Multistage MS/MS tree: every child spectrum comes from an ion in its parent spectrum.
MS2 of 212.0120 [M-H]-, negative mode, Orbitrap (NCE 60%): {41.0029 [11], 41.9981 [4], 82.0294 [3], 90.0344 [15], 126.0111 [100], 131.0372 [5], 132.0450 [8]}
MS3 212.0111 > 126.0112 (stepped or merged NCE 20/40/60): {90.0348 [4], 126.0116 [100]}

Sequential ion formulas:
C9H7ClNO3- -(C3H2O3)-> C6H5ClN-
Which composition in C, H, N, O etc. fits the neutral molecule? C9H8ClNO3. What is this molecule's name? 2-acetamido-4-chlorobenzoic acid. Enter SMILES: CC(=O)Nc1cc(Cl)ccc1C(=O)O.
